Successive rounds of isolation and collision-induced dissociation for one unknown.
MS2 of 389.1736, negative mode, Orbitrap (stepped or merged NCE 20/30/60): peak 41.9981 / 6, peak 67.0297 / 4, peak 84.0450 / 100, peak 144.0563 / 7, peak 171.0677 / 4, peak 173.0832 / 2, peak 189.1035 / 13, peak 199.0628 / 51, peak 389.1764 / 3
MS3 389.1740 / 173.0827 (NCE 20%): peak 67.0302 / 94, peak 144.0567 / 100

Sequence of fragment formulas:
C21H21N6O2-, minus C12H12N2O2 gives C9H9N4-
{"adduct": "[M-H]-", "formula": "C21H22N6O2", "smiles": "O=C(NCc1ccc(-n2ccnc2)nc1)Nc1ccc(CN2CCCC2=O)cc1"}
